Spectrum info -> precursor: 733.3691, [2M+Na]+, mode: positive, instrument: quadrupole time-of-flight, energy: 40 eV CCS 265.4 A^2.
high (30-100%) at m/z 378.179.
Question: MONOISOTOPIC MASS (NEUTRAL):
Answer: 355.1896
Question: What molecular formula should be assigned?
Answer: C20H25N3O3
